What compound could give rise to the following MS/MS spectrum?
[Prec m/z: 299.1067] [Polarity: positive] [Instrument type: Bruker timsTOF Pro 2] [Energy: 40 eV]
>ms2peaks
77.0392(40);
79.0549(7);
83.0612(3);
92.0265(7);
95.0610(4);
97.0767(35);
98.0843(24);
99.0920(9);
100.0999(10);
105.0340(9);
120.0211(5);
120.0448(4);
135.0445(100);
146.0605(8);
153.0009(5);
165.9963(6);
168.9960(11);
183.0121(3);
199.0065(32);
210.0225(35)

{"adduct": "[M+H]+", "formula": "C13H18N2O4S", "smiles": "COC(=O)c1ccccc1S(=O)(=O)N1CCN(C)CC1", "name": "methyl 2-[(4-methylpiperazin-1-yl)sulfonyl]benzoate"}
